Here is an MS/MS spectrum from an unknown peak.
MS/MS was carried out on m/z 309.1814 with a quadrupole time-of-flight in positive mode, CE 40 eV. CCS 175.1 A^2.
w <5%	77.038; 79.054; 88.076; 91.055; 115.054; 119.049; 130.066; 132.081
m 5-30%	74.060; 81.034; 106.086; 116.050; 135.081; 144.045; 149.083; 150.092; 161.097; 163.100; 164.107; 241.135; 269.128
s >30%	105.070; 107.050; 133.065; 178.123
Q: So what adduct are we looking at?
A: [M+H]+
Q: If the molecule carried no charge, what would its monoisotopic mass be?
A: 308.1736
Q: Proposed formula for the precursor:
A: C16H25N2O4+
Q: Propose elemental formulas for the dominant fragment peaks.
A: 178.123 C11H16NO+, 161.097 C11H13O+, 150.092 C9H12NO+, 135.081 C9H11O+, 133.065 C9H9O+, 107.050 C7H7O+, 105.070 C8H9+, 74.060 C3H8NO+
Q: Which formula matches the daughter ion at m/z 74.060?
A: C3H8NO+
Q: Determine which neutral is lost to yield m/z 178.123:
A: C5H9NO3
Q: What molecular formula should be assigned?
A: C16H24N2O4
Q: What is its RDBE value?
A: 6
Q: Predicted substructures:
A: alcohol, methoxy, urea, benzene ring
Q: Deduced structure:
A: C1C(NC(=O)NC(CO)COC)C1c1ccc(OCC)cc1
